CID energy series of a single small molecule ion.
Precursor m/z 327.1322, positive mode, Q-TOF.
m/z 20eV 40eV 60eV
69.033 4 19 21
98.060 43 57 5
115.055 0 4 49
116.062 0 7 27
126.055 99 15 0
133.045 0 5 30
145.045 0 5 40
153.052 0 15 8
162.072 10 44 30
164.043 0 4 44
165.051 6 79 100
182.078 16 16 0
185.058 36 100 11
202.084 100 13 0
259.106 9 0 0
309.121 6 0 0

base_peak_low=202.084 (C10H11F3N+); base_peak_high=165.051 (C10H7F2+)
Adduct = [M+H]+
Formula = C16H17F3N2O2
Smiles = O=C(CNC(=O)C1CC1)NC1CC1c1ccccc1C(F)(F)F
Name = 2-(cyclopropylformamido)-N-{2-[2-(trifluoromethyl)phenyl]cyclopropyl}acetamide
